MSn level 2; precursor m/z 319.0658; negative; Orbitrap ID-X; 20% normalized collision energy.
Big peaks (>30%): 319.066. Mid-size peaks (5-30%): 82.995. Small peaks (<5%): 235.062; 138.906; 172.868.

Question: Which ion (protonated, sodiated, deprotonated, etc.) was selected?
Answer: [M-H]-
Question: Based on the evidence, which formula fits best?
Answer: C17H12N4OS
Question: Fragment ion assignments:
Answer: 235.062 C13H7N4O-; 82.995 C4H3S-
Question: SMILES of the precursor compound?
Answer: O=C(Nc1ccc2nn(-c3ccccc3)nc2c1)c1cccs1
